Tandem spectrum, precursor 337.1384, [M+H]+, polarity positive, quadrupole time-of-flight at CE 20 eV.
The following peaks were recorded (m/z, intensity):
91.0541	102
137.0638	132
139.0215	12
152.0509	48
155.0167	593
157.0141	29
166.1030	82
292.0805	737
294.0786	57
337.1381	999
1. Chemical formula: C17H21FN2O2S
2. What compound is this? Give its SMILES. Cc1ccc(S(=O)(=O)NCC(c2cccc(F)c2)N(C)C)cc1
